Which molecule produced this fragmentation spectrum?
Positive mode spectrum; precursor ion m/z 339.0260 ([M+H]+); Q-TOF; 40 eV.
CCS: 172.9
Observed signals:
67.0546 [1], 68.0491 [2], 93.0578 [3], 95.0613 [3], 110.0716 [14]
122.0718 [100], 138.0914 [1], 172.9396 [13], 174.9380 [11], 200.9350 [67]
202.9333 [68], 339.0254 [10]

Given [M+H]+, one obtains M = 339.0260 - 1.0073 = 338.0187 Da.
Elemental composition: C13H12BrFN4O, +2.6 ppm, RDBE 9.
What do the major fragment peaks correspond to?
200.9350 C7H3BrFO+, loss of C6H10N4
172.9396 C6H3BrF+, loss of C7H10N4O
122.0718 C6H8N3+, loss of C7H5BrFNO
110.0716 C5H8N3+, loss of C8H5BrFNO
Structural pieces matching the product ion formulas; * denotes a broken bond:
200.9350 *C(=O)c1cc(F)cc(Br)c1
172.9396 *c1cc(F)cc(Br)c1
122.0718 *Cc1nnc2n1CCC2
110.0716 *c1nnc2n1CCC2
Conclusion: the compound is O=C(NCc1nnc2n1CCC2)c1cc(F)cc(Br)c1, formula C13H12BrFN4O.
